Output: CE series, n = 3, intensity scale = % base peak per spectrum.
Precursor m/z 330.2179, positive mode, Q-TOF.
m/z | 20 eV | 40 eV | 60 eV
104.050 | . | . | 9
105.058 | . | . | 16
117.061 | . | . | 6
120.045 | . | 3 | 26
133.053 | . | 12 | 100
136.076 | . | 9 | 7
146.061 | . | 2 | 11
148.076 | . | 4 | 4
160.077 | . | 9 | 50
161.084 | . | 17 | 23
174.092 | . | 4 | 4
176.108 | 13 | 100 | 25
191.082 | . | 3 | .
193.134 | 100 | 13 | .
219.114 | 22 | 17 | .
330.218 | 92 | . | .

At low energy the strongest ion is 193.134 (C11H17N2O+), but at high energy 133.053 (C8H7NO+) outgrows it.
- By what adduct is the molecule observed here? [M+H]+
- MolecularFormula: C19H27N3O2
- What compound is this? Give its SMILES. C1CC=CCC1CNC(=O)NC1CCN(c2ccccc2OC)C1
- What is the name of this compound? 1-[(cyclohex-3-en-1-yl)methyl]-3-[1-(2-methoxyphenyl)pyrrolidin-3-yl]urea
